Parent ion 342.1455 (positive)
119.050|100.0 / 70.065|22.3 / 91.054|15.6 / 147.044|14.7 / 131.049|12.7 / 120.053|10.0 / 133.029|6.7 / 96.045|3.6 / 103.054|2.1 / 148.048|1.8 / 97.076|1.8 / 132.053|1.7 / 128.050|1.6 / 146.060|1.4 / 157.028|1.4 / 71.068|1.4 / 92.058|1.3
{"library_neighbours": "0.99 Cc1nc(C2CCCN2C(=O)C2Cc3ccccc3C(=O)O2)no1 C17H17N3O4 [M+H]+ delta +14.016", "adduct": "[M+H]+", "candidate_formulas": "C10H21ClFN7O3 (+1.1 ppm), C18H19N3O4 (+2.0 ppm), C19H15N7 (-2.0 ppm), C14H23F3NO3P (+4.3 ppm), C13H19F4N3O3 (+5.8 ppm); 55 CHNOPSFCl formulas within 10 ppm", "formula": "C18H19N3O4", "fragments": "147.044 C9H7O2+; 131.049 C9H7O+; 119.050 C8H7O+; 91.054 C7H7+; 70.065 C4H8N+", "smiles": "CCc1nc(C2CCCN2C(=O)C2Cc3ccccc3C(=O)O2)no1", "instrument": "Bruker timsTOF Pro 2", "collision_energy": "40 eV", "ccs": "175.0"}
